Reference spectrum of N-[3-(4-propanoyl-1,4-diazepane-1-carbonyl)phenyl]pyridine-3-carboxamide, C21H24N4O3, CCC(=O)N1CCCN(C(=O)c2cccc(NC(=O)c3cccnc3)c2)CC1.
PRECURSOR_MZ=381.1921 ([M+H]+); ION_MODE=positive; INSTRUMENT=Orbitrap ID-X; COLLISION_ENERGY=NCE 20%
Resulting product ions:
168.138: 0.10
225.066: 0.68
325.165: 1.00
381.191: 0.99
